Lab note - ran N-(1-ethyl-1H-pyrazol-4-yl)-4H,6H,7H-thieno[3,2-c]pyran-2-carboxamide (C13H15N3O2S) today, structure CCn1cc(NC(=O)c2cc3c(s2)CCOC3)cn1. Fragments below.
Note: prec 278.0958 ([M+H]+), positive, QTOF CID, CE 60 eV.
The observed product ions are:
109.011 100 C6H5S+
137.006 84 C7H5OS+
65.040 8
167.017 6 C8H7O2S+
108.004 6 C6H4S+
68.981 4
CCS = 172.1
